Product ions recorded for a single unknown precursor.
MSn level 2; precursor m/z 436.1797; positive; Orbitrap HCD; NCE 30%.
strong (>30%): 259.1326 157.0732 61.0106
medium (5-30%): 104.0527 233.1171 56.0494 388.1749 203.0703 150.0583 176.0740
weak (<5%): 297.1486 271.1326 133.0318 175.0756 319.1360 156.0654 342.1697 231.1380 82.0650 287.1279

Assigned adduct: [M+H]+. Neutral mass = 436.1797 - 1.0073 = 435.1724 Da.
Mass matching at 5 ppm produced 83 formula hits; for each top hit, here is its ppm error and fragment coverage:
C20H29ClF3N3S +0.3 ppm, 96%
C13H31FN5O6PS +1.7 ppm, 100%
C22H29NO6S +2.0 ppm, 100%
Rather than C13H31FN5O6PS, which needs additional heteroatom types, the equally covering C22H29NO6S is selected (+2.0 ppm, RDBE 9).
Interpretation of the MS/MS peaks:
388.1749 C21H26NO6+, loss of methanethiol (CH4S)
259.1326 C16H19O3+, loss of C6H11NO3S
233.1171 C14H17O3+, loss of C8H13NO3S
203.0703 C12H11O3+, loss of C10H19NO3S
157.0732 C7H11NO3+, loss of C15H19O3S
150.0583 C5H12NO2S+, loss of C17H18O4
104.0527 C4H10NS+, loss of C18H20O6
61.0106 C2H5S+, loss of C20H25NO6
56.0494 C3H6N+, loss of C19H24O6S
Fragment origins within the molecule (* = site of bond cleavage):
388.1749 *CCC(NC(=O)C(C)Oc1ccc2c(CCCC)cc(=O)oc2c1C)C(=O)O
259.1326 *C(C)Oc1ccc2c(CCCC)cc(=O)oc2c1C
233.1171 *Oc1ccc2c(CCCC)cc(=O)oc2c1C
157.0732 *CCC(NC(=O)C(*)C)C(=O)O
The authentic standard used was EiM07-16990, C22H29NO6S, SMILES CCCCc1cc(=O)oc2c(C)c(OC(C)C(=O)NC(CCSC)C(=O)O)ccc12.
What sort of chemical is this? Organic acids and derivatives / Carboxylic acids and derivatives
